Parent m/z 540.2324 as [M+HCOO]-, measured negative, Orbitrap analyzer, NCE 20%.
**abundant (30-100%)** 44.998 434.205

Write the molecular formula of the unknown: C25H32F3N3O4. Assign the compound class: Indolecarboxylic acids and derivatives. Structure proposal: CC(Cc1cc2c(c(C(N)=O)c1)N(CCCO)CC2)NCCOc1ccccc1OCC(F)(F)F. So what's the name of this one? Silodosin.
